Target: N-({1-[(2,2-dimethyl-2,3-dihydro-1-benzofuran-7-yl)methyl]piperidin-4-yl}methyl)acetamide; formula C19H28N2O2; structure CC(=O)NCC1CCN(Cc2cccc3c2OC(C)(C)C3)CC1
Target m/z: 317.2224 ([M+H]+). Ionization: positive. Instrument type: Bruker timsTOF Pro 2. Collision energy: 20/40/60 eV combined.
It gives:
- (91.0549 17)
- (105.0707 5)
- (119.0499 31)
- (161.0974 100)
- (317.2226 49)
Ion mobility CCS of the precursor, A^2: 178.0
